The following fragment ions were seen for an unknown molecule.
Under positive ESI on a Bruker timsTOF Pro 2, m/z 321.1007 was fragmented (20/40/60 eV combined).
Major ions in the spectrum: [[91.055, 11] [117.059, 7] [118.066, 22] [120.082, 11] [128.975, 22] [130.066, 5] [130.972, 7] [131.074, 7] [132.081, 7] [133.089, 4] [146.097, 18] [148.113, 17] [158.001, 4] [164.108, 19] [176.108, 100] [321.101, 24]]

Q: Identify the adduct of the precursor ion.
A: [M+H]+
Q: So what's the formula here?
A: C16H17ClN2O3
Q: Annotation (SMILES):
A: N1(c2ccccc2CNC(=O)c2ccc(Cl)o2)CCOCC1
